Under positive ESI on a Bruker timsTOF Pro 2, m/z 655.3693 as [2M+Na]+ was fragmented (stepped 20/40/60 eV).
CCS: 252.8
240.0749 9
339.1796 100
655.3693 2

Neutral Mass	316.1899
Formula	C17H24N4O2
Fragments	339.1796 C17H24N4NaO2+, 240.0749 C11H11N3NaO2+
Name	3-ethyl-N-[2-oxo-1-(pyridin-3-yl)piperidin-3-yl]pyrrolidine-1-carboxamide
Smiles	CCC1CCN(C(=O)NC2CCCN(c3cccnc3)C2=O)C1
